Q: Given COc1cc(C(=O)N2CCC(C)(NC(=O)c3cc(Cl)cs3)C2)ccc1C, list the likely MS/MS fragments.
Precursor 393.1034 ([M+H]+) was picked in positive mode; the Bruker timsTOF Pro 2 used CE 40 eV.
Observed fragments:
msms = [(77.0394, 3, "C6H5+"), (91.0550, 14, "C7H7+"), (121.0654, 18, "C8H9O+"), (149.0604, 100, "C9H9O2+")]
Collision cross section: 196.8
